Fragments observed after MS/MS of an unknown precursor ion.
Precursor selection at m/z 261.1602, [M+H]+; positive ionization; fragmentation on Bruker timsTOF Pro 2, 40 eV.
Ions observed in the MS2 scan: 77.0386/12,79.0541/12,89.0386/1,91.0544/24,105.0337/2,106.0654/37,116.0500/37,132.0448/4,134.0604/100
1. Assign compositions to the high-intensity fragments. 134.0604 C8H8NO+; 116.0500 C8H6N+; 106.0654 C7H8N+; 91.0544 C7H7+; 77.0386 C6H5+
2. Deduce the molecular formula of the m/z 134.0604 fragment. C8H8NO+
3. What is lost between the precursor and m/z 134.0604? C7H13NO
4. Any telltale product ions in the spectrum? 105.0337 = benzoyl, 77.0386 = phenyl
5. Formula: C15H20N2O2
6. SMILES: CNc1ccccc1C(=O)N1CCOC2CCCC21
